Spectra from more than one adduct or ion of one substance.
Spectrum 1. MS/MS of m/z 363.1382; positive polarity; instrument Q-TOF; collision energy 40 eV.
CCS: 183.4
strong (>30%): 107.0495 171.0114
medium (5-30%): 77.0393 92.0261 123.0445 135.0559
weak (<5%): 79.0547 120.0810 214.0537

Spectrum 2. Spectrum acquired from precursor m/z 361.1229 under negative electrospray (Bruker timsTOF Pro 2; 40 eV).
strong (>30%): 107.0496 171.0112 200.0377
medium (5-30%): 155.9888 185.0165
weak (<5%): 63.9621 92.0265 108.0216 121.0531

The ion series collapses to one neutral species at 362.1309 from 363.1382 as [M+H]+; 362.1302 from 361.1229 as [M-H]-.
What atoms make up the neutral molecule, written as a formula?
C18H22N2O4S
Give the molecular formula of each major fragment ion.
from the [M+H]+ precursor, 171.0114 C7H7O3S+, 107.0495 C7H7O+, 92.0261 C6H4O+, 77.0393 C6H5+
Molecular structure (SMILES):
COc1ccc(S(=O)(=O)N(C)CC(=O)Nc2c(C)cccc2C)cc1
